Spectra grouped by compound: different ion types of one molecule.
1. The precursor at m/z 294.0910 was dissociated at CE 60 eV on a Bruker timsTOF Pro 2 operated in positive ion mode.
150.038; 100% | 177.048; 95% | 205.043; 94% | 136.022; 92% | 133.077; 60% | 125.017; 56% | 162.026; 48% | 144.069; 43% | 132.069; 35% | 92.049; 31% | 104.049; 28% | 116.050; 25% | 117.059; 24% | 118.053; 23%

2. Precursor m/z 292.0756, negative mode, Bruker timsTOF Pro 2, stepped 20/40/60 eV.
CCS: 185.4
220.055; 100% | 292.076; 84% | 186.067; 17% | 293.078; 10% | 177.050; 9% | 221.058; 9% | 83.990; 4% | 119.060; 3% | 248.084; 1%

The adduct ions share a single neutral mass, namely 293.0837 from 294.0910 as [M+H]+; 293.0829 from 292.0756 as [M-H]-.
Question: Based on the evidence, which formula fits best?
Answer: C13H15N3O3S
Question: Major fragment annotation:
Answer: from the [M+H]+ precursor, 205.043 C10H9N2OS+, 177.048 C9H9N2S+, 162.026 C8H6N2S+, 144.069 C9H8N2+, 133.077 C8H9N2+
Question: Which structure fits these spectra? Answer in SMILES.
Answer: Cc1cc(C(=O)NCCC(=O)O)c(C)n1-c1nccs1
Question: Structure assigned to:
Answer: 3-{[2,5-dimethyl-1-(1,3-thiazol-2-yl)-1H-pyrrol-3-yl]formamido}propanoic acid
